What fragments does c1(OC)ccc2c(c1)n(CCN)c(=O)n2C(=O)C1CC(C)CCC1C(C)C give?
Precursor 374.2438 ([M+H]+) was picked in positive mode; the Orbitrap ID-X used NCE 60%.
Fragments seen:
> 191.082 -- 999
> 83.086 -- 362
> 149.071 -- 304
> 163.087 -- 209
> 55.054 -- 167
> 69.070 -- 95
> 57.070 -- 93
> 97.101 -- 43
> 148.063 -- 27
